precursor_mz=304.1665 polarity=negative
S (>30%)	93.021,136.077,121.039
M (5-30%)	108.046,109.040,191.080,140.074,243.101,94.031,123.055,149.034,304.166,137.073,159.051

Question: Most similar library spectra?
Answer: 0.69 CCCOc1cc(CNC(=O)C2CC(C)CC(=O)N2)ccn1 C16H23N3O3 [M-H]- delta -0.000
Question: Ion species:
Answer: [M-H]-
Question: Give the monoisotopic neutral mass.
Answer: 305.1739
Question: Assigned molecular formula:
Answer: C16H23N3O3
Question: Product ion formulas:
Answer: 137.073 C7H9N2O-, 136.077 C8H10NO-, 123.055 C6H7N2O-, 121.039 C6H5N2O-, 108.046 C6H6NO-, 94.031 C5H4NO-, 93.021 C5H3NO-
Question: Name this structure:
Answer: 1-(2-ethoxyacetyl)-N-(4-methylpyridin-2-yl)piperidine-4-carboxamide
Question: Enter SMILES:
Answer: CCOCC(=O)N1CCC(C(=O)Nc2cc(C)ccn2)CC1
Question: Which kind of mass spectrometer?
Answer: Bruker timsTOF Pro 2
Question: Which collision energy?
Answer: 40 eV
Question: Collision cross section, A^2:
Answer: 184.6
